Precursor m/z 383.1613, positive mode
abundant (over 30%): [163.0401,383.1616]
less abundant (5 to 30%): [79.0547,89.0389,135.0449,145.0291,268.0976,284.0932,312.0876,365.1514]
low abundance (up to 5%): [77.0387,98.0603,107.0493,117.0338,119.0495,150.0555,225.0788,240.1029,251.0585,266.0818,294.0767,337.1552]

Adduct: [M+H]+
Candidate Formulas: C10H25ClF2N6O5 (-0.7 ppm), C21H22N2O5 (+3.0 ppm), C14H24F6N2OS (+7.0 ppm), C21H25ClF2O2 (+7.6 ppm), C17H24FN4O3P (-7.8 ppm); 106 CHNOPSFCl formulas within 10 ppm
Formula: C21H22N2O5
Precursor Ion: C21H23N2O5+
Fragments: 312.0876 C17H14NO5+; 284.0932 C16H14NO4+; 163.0401 C9H7O3+
Rdbe: 12
Smiles: O=C(Nc1cc(C(=O)N2CCCC2)ccc1OC)c1cccc(CC(=O)O)c1
Instrument: Bruker timsTOF Pro 2
Collision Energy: 20/40/60 eV combined
Ccs: 197.6
